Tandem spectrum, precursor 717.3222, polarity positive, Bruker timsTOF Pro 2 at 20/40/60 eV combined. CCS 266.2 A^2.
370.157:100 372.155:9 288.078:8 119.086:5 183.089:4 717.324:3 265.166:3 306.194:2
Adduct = [2M+Na]+
Formula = C18H25N3O2S
Precursor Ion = C36H50N6NaO4S2+
Fragments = 288.078 C12H15N3NaO2S+; 119.086 C9H11+
Smiles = Cc1cc(C)cc(CS(=O)(=O)c2nnc(C)n2C2CCCCC2)c1
